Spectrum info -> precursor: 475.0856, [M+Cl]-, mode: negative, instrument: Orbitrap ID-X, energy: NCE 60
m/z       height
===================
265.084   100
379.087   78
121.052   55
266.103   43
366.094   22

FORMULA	C21H18ClFN6O2
CLASS	Diazines / Pyrimidines and pyrimidine derivatives
SMILES	Cn1nccc1Nc1nccc(-c2ccn(C(CO)c3ccc(Cl)c(F)c3)c(=O)c2)n1
NAME	Ravoxertinib
